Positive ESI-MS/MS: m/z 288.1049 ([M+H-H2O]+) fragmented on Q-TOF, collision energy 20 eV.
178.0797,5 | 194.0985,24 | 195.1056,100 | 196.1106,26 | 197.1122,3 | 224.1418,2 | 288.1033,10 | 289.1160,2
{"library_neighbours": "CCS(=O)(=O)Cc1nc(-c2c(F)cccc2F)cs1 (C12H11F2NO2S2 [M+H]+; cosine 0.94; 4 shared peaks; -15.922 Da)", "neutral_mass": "305.1086", "formula": "C16H19NO3S", "groups": "sulfone; alcohol; aniline nitrogen; benzene ring", "smiles": "CCS(=O)(=O)c1ccc(NCc2ccccc2CO)cc1", "name": "[2-({[4-(ethanesulfonyl)phenyl]amino}methyl)phenyl]methanol"}
